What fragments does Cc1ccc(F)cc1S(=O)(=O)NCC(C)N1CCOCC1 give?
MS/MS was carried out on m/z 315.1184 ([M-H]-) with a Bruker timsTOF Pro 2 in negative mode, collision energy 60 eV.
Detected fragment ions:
LARGE [over 30%]: 109.0477. MEDIUM [5 to 30%]: 63.9627 64.9708 125.0427. SMALL [up to 5%]: 89.0401.
Collision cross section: 172.1
